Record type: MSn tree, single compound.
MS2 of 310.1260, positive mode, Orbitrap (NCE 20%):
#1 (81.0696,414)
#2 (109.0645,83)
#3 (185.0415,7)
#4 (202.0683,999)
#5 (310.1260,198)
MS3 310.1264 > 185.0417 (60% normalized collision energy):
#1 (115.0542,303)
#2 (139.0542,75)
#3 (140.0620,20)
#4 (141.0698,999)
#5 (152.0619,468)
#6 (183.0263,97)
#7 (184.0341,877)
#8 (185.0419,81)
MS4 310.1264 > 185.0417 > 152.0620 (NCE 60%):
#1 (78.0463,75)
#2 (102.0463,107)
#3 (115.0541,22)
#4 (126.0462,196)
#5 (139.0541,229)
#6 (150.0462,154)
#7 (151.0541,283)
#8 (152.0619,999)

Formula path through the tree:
C19H20NOS+ -(C7H11NO)-> C12H9S+ -(HS)-> C12H8+
Question: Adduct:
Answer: [M+H-H2O]+
Question: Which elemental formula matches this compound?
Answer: C19H21NO2S
Question: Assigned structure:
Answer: O=C(NCC(O)c1ccc(-c2cccs2)cc1)C1CC=CCC1
